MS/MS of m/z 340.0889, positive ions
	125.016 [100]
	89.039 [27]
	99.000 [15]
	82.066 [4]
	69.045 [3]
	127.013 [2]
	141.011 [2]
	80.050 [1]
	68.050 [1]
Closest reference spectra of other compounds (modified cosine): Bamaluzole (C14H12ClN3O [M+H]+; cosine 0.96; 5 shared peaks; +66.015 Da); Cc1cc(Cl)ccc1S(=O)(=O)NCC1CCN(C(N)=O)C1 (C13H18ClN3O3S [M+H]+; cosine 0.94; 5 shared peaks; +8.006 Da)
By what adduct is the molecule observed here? [M+H]+
MolecularFormula: C15H18ClN3O2S
Which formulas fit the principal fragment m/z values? 125.016 C7H6Cl+, 89.039 C7H5+, 82.066 C5H8N+
Write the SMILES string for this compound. Cc1cccc(Cl)c1S(=O)(=O)N1CCC(n2ccnc2)CC1
Which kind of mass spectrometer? Bruker timsTOF Pro 2
Energy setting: 60 eV
Collision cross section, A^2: 176.3
